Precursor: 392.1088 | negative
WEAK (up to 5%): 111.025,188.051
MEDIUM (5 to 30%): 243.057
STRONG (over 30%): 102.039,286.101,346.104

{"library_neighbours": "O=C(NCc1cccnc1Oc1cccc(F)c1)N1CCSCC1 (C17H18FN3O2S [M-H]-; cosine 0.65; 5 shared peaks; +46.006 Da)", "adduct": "[M+HCOO]-", "formula": "C17H18FN3O2S", "smiles": "O=C(NCc1ccc(Oc2ccc(F)cc2)nc1)N1CCSCC1", "instrument": "Bruker timsTOF Pro 2", "collision_energy": "stepped 20/40/60 eV", "ccs": "196.6"}
